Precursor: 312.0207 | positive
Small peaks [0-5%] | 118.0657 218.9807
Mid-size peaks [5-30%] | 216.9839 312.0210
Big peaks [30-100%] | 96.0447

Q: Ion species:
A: [M+H]+
Q: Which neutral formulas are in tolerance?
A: C12H10ClN3O3S (+0.9 ppm), C13H5N5O3S (+6.8 ppm), C7H16ClFNO5PS (-8.1 ppm), C14H8ClF2NO3 (-8.5 ppm); 75 CHNOPSFCl formulas within 10 ppm
Q: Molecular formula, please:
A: C12H10ClN3O3S
Q: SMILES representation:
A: Cc1cnc(CNS(=O)(=O)c2cccc(Cl)c2C#N)o1
Q: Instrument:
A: Bruker timsTOF Pro 2
Q: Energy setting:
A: 20 eV
Q: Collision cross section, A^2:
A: 160.8
